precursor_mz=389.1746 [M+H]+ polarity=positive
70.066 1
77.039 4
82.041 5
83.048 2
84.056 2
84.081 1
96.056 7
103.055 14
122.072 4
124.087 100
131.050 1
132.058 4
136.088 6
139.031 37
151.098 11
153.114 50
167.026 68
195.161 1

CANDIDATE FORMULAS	C20H25ClN4O2 (+1.9 ppm), C16H30ClFO7 (+2.4 ppm), C15H26Cl2N8 (+4.1 ppm), C25H25ClN2 (-8.5 ppm), C14H30ClFN4O3S (-9.8 ppm); 108 CHNOPSFCl formulas within 10 ppm
FORMULA	C20H25ClN4O2
FRAGMENTS	167.026 C9H8ClO+; 153.114 C7H13N4+; 139.031 C8H8Cl+; 124.087 C6H10N3+; 103.055 C8H7+
SMILES	CC(C)n1cnnc1C1CCCN(C(=O)Cc2cc(Cl)cc3c2OCC3)C1
INSTRUMENT	Bruker timsTOF Pro 2
COLLISION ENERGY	60 eV
CCS	186.6
